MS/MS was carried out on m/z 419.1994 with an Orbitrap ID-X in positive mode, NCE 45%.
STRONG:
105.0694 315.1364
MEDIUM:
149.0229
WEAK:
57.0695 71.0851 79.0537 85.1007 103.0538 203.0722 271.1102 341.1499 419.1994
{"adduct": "[M+H]+", "formula": "C23H23FN6O", "fragments": "315.1364 C15H16FN6O+, 271.1102 C13H12FN6+, 105.0694 C8H9+, 57.0695 C4H9+", "smiles": "O1CCN(c2nc(NC(C)c3ccccc3)nc3c2cnn3-c2ccc(F)cc2)CC1"}
